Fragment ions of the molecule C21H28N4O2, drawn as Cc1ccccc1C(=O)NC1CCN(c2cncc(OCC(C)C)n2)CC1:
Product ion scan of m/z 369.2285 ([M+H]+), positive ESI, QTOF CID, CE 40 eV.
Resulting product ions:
91.0547:22, 119.0498:100, 124.0513:7, 178.0983:6
